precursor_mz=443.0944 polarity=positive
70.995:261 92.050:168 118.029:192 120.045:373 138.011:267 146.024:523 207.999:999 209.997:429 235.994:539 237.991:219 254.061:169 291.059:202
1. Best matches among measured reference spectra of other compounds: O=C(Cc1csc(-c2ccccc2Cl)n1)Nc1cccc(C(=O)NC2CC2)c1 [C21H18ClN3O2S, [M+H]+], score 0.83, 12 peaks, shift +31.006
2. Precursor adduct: [M+H]+
3. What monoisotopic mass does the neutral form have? 442.0866
4. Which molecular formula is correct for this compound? C21H19ClN4O3S
5. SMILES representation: NC(=O)CCNC(=O)c1cccc(NC(=O)Cc2csc(-c3ccccc3Cl)n2)c1
6. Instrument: Bruker timsTOF Pro 2
7. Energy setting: 60 eV
8. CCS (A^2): 201.3
